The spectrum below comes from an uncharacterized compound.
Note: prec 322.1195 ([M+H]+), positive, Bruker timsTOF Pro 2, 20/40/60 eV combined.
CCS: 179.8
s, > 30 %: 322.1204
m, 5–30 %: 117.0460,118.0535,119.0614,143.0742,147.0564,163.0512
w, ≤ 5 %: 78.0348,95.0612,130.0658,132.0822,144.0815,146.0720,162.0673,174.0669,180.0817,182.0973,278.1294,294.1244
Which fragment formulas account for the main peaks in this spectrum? 147.0564 C8H7N2O+, 119.0614 C7H7N2+, 118.0535 C7H6N2+. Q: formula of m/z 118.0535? C7H6N2+. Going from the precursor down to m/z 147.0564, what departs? C10H9NO2. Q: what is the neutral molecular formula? C18H15N3O3. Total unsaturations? 13. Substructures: carboxylic acid, amide, benzene ring, pyridine, imidazole. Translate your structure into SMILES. O=C(O)C1Cc2ccccc2CN1C(=O)c1ccc2nccn2c1. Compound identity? 2-{imidazo[1,2-a]pyridine-6-carbonyl}-1,2,3,4-tetrahydroisoquinoline-3-carboxylic acid.
